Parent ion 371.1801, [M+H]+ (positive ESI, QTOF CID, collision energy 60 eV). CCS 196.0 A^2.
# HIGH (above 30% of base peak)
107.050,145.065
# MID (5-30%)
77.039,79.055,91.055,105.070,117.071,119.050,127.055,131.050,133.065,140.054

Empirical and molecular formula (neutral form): C21H26N2O2S. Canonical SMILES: C12(CCCC1)CC(NC(=O)CCCc1csc(C)n1)c1ccccc1O2.
